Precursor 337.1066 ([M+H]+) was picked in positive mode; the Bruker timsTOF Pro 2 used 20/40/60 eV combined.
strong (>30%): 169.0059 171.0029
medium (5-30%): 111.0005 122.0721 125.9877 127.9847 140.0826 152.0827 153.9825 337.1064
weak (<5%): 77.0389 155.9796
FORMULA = C15H17ClN4O3
GROUPS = amide, methoxy, benzene ring, aryl chloride
SMILES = c1n[nH]c(C2OCCC2CNC(=O)c2c(Cl)cccc2OC)n1
